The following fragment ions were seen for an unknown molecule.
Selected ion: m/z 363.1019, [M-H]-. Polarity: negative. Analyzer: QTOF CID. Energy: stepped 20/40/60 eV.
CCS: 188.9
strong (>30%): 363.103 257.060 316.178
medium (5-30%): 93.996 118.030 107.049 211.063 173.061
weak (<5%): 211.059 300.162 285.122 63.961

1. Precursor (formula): C17H19N2O5S-
2. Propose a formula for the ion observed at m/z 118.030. C7H4NO-
3. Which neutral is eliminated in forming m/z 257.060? C7H6O
4. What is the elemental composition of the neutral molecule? C17H20N2O5S
5. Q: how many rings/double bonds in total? 9
6. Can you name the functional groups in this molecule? amide; methoxy; sulfonamide; benzene ring; furan
7. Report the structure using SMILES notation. CNS(=O)(=O)c1cc(C(=O)N(Cc2ccccc2OC)C2CC2)co1
8. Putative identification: N-cyclopropyl-N-[(2-methoxyphenyl)methyl]-5-(methylsulfamoyl)furan-3-carboxamide
